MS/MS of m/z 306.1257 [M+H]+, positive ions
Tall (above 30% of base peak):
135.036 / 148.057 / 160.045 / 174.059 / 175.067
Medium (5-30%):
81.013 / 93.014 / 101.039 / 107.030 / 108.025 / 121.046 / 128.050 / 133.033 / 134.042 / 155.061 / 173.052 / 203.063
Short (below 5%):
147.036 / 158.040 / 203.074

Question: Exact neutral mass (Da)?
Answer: 305.1176
Question: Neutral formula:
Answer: C15H16FN3O3
Question: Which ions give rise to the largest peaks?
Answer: 203.063 C11H8FN2O+, 175.067 C10H8FN2+, 174.059 C10H7FN2+, 173.052 C10H6FN2+, 160.045 C9H5FN2+
Question: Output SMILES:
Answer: Cc1nc2cc(F)cc(C(=O)N(C)C(C)C(=O)O)c2nc1C
Question: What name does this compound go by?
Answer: 2-[1-(7-fluoro-2,3-dimethylquinoxalin-5-yl)-N-methylformamido]propanoic acid
Question: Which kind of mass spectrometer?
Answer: Bruker timsTOF Pro 2
Question: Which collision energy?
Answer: 60 eV
Question: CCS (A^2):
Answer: 165.6
